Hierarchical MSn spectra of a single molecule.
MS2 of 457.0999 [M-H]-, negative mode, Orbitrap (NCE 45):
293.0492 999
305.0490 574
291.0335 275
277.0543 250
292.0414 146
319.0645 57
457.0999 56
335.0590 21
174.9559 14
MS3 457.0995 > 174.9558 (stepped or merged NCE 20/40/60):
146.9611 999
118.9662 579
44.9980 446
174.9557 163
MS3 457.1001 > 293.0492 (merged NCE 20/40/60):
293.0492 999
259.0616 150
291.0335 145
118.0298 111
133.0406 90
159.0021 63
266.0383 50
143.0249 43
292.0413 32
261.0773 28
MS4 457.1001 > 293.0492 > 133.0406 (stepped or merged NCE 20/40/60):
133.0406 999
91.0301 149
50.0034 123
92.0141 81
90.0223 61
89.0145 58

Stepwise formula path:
C21H21N4O4S2- -(C6H12O3S)-> C15H9N4OS-
1. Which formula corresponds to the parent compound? C21H22N4O4S2
2. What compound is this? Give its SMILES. S(=O)(=O)(c1cc2c(Nc3ccc4scnc4c3)ncnc2cc1OCCO)C(C)(C)C
3. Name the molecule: RIP2 kinase inhibitor 1
